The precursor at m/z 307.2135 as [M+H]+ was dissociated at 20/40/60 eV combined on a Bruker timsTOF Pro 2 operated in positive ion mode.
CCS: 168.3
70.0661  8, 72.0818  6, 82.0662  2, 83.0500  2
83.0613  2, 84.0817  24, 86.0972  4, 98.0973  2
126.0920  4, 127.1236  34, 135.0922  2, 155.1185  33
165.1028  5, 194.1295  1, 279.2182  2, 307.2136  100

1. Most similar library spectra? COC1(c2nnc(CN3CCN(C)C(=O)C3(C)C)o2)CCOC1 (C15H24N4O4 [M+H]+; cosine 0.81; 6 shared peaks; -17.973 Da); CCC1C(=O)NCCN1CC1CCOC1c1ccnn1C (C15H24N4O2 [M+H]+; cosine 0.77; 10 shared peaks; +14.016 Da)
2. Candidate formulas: C16H26N4O2 (+2.1 ppm), C11H27ClN8 (+4.9 ppm), C9H23FN10O (+7.2 ppm), C13H30N4O2S (-8.9 ppm); 11 CHNOPSFCl formulas within 10 ppm
3. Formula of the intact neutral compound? C16H26N4O2
4. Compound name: 1-ethyl-4-{[(2R,3S)-2-(1-methyl-1H-imidazol-2-yl)oxolan-3-yl]methyl}-1,4-diazepan-2-one
5. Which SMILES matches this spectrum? CCN1CCCN(CC2CCOC2c2nccn2C)CC1=O
